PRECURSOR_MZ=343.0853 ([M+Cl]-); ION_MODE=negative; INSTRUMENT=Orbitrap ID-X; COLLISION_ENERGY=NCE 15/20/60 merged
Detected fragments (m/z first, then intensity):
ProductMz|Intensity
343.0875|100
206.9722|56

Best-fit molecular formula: C18H16N2O3
Precursor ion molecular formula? C18H16ClN2O3-
RDB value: 12
Predicted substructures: amide, benzene ring
SMILES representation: c1cc(Oc2ccccc2)ccc1C(=O)NCc1cnoc1C
Name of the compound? N-((5-methylisoxazol-4-yl)methyl)-4-phenoxybenzamide
